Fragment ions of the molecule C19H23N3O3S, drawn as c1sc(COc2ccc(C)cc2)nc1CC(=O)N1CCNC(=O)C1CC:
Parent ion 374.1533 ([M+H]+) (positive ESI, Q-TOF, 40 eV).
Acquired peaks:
267.103:83 218.064:42 182.052:50 139.010:100 138.002:53 127.088:85 112.022:56 111.014:61
Ion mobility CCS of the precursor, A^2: 196.8
